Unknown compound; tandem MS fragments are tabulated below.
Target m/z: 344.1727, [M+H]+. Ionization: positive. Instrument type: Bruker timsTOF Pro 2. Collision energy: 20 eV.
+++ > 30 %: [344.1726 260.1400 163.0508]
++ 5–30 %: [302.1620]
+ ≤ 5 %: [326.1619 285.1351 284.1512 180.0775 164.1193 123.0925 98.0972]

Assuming [M+H]+, subtracting the adduct gives 344.1727 - 1.0073 = 343.1654 Da for the neutral.
10 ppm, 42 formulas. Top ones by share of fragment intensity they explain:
C17H21N5O3 +2.9 ppm, 100%
C12H22ClN9O +5.4 ppm, 100%
C11H22N9O2P +5.9 ppm, 100%
Tie-break: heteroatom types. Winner C17H21N5O3 (+2.9 ppm, RDBE 10); runner-up C12H22ClN9O needs more element kinds.
Taking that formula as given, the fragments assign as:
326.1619 C17H20N5O2+, loss of water (H2O)
302.1620 C15H20N5O2+, loss of C2H2O
285.1351 C15H17N4O2+, loss of C2H5NO
260.1400 C14H18N3O2+, loss of C3H4N2O
163.0508 C8H7N2O2+, loss of C9H15N3O
Fragment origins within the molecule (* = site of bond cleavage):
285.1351 *c1ccc(C(=O)N2CCCCCC2c2noc(C)n2)cn1
260.1400 *C1CCCCCN1C(=O)c1ccc(C(=O)NC)nc1
163.0508 *C(=O)c1ccc(C(=O)NC)nc1
So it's CNC(=O)c1ccc(C(=O)N2CCCCCC2c2noc(C)n2)cn1, which fits C17H21N5O3.
